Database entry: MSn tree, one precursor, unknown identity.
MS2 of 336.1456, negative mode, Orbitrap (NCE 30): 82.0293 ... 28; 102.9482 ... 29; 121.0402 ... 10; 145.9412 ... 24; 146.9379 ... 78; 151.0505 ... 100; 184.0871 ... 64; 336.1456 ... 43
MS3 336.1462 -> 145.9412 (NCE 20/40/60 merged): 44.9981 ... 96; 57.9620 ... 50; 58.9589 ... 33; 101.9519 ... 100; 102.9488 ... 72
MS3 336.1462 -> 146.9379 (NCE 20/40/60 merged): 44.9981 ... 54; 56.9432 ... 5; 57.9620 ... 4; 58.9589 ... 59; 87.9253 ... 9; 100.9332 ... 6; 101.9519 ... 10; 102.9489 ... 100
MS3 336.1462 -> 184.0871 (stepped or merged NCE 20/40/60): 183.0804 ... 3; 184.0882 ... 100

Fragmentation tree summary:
C18H18N5O2- -(C7H8N2O2)-> C11H10N3-
Adduct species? [M-H]-. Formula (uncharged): C18H19N5O2. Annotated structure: Cc1oncc1C(=O)NCCn1nc(-c2ccccn2)cc1C1CC1.
